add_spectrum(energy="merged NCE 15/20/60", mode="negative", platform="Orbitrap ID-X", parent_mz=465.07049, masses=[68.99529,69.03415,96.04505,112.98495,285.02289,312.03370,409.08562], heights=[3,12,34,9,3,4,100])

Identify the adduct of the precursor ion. [M+Cl]-. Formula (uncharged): C21H17ClF2N4O2. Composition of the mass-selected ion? C21H17Cl2F2N4O2-. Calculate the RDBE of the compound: 14. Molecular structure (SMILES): c1(-c2c(Cl)cc3c(N4CCN(C(=O)C=C)CC4)ncnc3c2F)c(O)cccc1F.
